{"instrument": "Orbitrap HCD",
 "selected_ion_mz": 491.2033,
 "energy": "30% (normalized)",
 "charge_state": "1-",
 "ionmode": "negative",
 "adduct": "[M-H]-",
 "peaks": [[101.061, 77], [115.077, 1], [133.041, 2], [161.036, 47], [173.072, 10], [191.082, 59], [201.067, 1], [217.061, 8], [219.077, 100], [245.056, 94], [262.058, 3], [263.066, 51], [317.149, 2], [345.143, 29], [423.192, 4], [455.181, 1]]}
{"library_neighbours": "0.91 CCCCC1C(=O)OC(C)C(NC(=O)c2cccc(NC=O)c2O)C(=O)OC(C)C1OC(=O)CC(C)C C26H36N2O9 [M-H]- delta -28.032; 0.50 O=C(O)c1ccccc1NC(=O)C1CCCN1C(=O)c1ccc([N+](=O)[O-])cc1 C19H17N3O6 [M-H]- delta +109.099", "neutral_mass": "492.2108", "formula": "C24H32N2O9"}
